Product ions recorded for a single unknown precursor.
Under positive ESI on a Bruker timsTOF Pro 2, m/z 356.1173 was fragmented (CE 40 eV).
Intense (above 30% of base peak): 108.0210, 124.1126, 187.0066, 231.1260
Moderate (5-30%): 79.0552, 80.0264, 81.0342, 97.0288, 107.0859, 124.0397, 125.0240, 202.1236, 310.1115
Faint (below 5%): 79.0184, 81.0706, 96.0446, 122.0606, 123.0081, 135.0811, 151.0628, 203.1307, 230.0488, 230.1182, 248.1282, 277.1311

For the [M+H]+ case the neutral comes to 356.1173 - 1.0073 = 355.1100 Da.
Taking C16H21NO6S from the 82 candidates at 10 ppm (+3.0 ppm error, RDBE 7).
Proposed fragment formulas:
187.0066 C7H7O4S+, loss of C9H15NO2
124.1126 C8H14N+, loss of C8H8O6S
124.0397 C6H6NO2+, loss of C10H16O4S
108.0210 C6H4O2+, loss of C10H18NO4S
97.0288 C5H5O2+, loss of C11H17NO4S
Suggested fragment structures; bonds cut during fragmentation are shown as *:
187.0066 *C(=O)c1ccc(CS(C)(=O)=O)o1
124.1126 *C1CC2CCCCC2N1*
108.0210 *Cc1ccc(C(*)=O)o1
97.0288 *C(=O)c1ccc(*)o1
Formula C16H21NO6S - structure CS(=O)(=O)Cc1ccc(C(=O)N2C(C(=O)O)CC3CCCCC32)o1.
